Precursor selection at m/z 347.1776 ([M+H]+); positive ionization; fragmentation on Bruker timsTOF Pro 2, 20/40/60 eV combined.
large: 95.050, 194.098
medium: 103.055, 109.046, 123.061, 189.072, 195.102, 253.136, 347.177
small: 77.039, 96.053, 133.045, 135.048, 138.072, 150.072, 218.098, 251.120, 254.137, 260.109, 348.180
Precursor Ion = C19H24FN2O3+
Fragments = 253.136 C13H18FN2O2+, 194.098 C11H13FNO+, 95.050 C6H7O+
Formula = C19H23FN2O3
Smiles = O1CCN(C(C(=O)N(C)Cc2ccc(C)o2)c2cccc(F)c2)CC1
Name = 2-(3-fluorophenyl)-N-methyl-N-[(5-methylfuran-2-yl)methyl]-2-(morpholin-4-yl)acetamide
